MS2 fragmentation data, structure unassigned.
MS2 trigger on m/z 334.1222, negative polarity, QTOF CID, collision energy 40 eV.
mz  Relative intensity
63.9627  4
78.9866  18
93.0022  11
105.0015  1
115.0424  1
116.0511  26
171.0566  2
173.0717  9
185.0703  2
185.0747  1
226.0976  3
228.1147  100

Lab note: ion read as [M-H]-, so M = 334.1222 + 1.0073 = 335.1295 Da.
Of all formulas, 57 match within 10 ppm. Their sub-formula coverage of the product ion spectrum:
C10H22N7O2PS +0.4 ppm, 99%
C9H18FN9O2S +2.0 ppm, 100%
C16H21N3O3S -2.6 ppm, 100%
C14H15F2N7O -3.4 ppm, 87%
C12H17N9OS +5.4 ppm, 88%
Result: C16H21N3O3S (-2.6 ppm, RDBE 8). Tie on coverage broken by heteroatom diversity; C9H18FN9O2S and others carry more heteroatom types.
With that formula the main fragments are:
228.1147 C13H14N3O-, loss of C3H6O2S
173.0717 C10H9N2O-, loss of C6H11NO2S
116.0511 C8H6N-, loss of C8H14N2O3S
93.0022 C2H5O2S-, loss of C14H15N3O
78.9866 CH3O2S-, loss of C15H17N3O
63.9627 O2S-, loss of C16H20N3O
Give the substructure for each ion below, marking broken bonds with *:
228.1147 *N1CCN(C(=O)c2cc3ccccc3[nH]2)CC1
116.0511 *c1cc2ccccc2[nH]1
93.0022 *CS(C)(=O)=O
78.9866 *S(C)(=O)=O
Compound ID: 2-[4-(2-methanesulfonylethyl)piperazine-1-carbonyl]-1H-indole; molecular formula C16H21N3O3S; SMILES CS(=O)(=O)CCN1CCN(C(=O)c2cc3ccccc3[nH]2)CC1
